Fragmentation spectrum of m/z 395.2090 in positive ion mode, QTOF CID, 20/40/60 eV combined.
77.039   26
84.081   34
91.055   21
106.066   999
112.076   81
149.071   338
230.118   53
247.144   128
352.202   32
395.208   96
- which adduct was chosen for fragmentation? [M+H]+
- Candidate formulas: C16H32Cl2N6O (+0.7 ppm), C22H26N4O3 (+3.1 ppm), C20H23FN8 (-3.2 ppm); 70 CHNOPSFCl formulas within 10 ppm
- What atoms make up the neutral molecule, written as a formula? C22H26N4O3
- Write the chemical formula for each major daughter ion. 247.144 C14H19N2O2+; 230.118 C14H16NO2+; 149.071 C8H9N2O+; 112.076 C6H10NO+; 106.066 C7H8N+
- Notable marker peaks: 91.055 = benzyl/tropylium; 84.081 = tetrahydropyridinium (piperidine type); 77.039 = phenyl
- 2D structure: NC(=O)Nc1ccc(CNC(=O)C2CCCN(C(=O)Cc3ccccc3)C2)cc1
